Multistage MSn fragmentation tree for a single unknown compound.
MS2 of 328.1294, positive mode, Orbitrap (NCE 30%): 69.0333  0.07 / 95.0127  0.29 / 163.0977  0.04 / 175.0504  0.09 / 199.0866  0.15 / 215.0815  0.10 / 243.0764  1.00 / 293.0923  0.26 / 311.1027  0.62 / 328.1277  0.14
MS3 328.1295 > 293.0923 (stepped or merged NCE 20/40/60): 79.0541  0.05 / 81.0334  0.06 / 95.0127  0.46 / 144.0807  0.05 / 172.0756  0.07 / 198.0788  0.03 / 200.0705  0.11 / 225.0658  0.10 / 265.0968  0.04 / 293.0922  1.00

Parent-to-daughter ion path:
C17H18N3O4+ -(H5NO)-> C17H13N2O3+
1. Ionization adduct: [M+NH4]+
2. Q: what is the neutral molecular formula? C17H14N2O4
3. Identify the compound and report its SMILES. c1ccc(C(=O)Nc2cc(NC(=O)c3ccco3)ccc2C)o1
